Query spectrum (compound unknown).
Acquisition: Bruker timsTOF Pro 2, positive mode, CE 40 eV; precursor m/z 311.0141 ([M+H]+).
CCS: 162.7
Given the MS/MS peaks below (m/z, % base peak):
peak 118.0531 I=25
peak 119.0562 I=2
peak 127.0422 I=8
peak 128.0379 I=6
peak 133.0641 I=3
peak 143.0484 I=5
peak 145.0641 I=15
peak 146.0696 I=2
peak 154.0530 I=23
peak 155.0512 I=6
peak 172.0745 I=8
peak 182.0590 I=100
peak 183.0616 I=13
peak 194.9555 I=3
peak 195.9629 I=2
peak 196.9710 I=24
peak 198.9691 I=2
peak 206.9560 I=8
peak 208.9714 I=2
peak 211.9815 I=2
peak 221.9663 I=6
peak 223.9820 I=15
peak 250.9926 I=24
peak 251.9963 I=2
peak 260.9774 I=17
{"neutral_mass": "310.0065", "precursor_ion": "C11H12BrN4O2+", "fragments": "260.9774 C10H6BrN4+; 250.9926 C9H8BrN4+; 223.9820 C8H7BrN3+; 182.0590 C10H6N4+; 127.0422 C9H5N+", "formula": "C11H11BrN4O2", "rdbe": "8", "groups": "amide; methoxy; benzene ring; aryl bromide", "smiles": "COCC(=O)Nc1cc(Br)ccc1-n1cncn1"}
